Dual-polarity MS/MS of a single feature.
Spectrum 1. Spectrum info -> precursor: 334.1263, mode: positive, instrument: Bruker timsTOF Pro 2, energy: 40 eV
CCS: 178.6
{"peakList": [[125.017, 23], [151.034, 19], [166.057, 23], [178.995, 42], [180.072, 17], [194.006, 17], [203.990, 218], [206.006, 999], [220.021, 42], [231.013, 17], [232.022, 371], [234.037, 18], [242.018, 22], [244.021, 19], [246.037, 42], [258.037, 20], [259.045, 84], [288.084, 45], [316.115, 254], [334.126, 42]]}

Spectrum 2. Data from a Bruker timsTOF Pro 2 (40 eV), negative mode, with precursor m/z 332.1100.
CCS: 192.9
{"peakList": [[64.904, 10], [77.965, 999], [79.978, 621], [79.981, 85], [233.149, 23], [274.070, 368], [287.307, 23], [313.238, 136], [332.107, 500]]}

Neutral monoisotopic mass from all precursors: 333.1190 from 334.1263 as [M+H]+, 333.1173 from 332.1100 as [M-H]-.
Formula: C13H23N3O3S2
Fragments: from the [M-H]- precursor, 274.070 C10H16N3O2S2-, 79.981 H2NO2S-, 77.965 NO2S-
Smiles: Cc1nc(N2CCC(C(C)(C)C)C(O)C2)sc1S(N)(=O)=O
